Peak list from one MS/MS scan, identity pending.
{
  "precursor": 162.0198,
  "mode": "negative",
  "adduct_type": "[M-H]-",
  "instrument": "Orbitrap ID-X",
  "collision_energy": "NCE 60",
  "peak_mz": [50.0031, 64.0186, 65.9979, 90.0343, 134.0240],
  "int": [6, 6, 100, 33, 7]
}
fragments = 90.0343 C6H4N-
formula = C8H5NO3
class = Organoheterocyclic compounds / Indoles and derivatives
smiles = O=C1Nc2cc(O)ccc2C1=O
